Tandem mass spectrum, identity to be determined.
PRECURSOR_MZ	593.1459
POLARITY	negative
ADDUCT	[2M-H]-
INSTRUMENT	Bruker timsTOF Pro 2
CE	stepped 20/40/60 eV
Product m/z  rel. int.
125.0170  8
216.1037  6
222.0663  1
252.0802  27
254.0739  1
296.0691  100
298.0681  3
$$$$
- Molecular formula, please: C14H16ClNO4
- Please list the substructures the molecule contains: carboxylic acid; amide; benzene ring; aryl chloride
- Canonical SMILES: Cc1cc(C(=O)NC2(C(=O)O)CCOCC2)ccc1Cl
